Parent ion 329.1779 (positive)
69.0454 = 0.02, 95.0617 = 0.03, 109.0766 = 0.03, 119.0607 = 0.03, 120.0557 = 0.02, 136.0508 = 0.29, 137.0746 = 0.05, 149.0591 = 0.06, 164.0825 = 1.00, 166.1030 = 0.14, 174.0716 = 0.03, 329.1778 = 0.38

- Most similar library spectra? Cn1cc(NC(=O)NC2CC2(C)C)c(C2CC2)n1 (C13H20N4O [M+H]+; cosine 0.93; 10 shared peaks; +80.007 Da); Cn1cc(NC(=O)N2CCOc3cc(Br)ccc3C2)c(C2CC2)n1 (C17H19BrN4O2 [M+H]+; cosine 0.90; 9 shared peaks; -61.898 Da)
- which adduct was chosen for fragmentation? [M+H]+
- Monoisotopic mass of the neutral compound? 328.1699
- Molecular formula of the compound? C18H21FN4O
- Precursor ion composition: C18H22FN4O+
- Functional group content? urea; benzene ring; pyrazole; aryl fluoride
- Candidate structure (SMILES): Cc1cc(F)cc2c1CN(C(=O)Nc1cn(C)nc1C1CC1)CC2
- Instrument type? Bruker timsTOF Pro 2
- Collision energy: 20/40/60 eV combined
- Collision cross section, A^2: 186.7
